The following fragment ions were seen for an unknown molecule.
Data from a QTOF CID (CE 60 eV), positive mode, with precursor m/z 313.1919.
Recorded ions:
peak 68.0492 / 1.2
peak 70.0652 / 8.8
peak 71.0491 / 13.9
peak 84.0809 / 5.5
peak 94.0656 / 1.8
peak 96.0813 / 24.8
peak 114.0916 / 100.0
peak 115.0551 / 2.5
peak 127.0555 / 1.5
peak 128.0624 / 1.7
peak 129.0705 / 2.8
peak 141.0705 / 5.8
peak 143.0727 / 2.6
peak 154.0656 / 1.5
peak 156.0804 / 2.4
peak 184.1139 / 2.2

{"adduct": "[M+H]+", "formula": "C19H24N2O2", "smiles": "CCN(C(=O)CN1CCC(O)CC1)c1cccc2ccccc12"}
